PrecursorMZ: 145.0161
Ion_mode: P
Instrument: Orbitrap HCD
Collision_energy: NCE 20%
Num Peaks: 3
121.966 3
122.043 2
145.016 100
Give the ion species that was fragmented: [M+H]+. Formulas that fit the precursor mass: C4H5N2O2P (-0.3 ppm), C5H5ClN2O (-1.5 ppm). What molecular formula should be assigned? C5H5ClN2O. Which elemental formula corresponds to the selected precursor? C5H6ClN2O+. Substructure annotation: methoxy, aryl chloride. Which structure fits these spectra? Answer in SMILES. COc1cnnc(Cl)c1. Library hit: 3-CHLORO-5-METHOXYPYRIDAZINE.
